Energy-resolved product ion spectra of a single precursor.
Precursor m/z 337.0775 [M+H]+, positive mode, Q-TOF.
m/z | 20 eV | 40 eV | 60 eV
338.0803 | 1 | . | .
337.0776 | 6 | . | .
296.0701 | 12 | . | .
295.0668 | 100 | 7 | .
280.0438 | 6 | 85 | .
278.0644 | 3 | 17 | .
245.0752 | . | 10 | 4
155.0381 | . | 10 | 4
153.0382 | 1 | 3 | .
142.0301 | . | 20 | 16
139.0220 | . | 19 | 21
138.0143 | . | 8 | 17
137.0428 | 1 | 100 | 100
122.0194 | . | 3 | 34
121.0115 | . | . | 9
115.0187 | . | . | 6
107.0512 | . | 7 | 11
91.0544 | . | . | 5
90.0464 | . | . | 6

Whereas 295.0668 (C14H16ClN2OS+) is the most intense fragment under gentle conditions, 137.0428 (C8H9S+) prevails under harsh ones.
FRAGMENTS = 295.0668 C14H16ClN2OS+; 278.0644 C14H15ClN2S+; 155.0381 C7H8ClN2+; 142.0301 C9H4NO+; 139.0220 C7H7OS+; 137.0428 C8H9S+; 122.0194 C7H6S+
FORMULA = C16H17ClN2O2S
SMILES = CC(=O)Nc1cc(NCc2ccc(S(C)=O)cc2)ccc1Cl
